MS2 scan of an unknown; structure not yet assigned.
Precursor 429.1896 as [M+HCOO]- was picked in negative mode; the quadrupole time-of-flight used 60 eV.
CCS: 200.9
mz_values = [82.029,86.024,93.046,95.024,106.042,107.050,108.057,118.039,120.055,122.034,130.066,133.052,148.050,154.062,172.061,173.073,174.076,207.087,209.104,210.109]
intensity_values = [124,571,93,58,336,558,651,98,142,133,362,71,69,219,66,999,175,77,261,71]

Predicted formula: C19H24N6O3. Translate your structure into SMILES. Cc1ccc(-c2nnc(C(C)Nc3cnn(CC(=O)NCCO)c3)o2)cc1C.
